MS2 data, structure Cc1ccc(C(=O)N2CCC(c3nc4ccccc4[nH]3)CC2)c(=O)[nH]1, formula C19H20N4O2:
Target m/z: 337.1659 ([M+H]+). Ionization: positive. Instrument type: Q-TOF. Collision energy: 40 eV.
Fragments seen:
> 30 %	136.0402 202.1347
5–30 %	108.0455 185.1084 200.1194
≤ 5 %	80.0509 119.0616
CCS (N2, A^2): 178.9
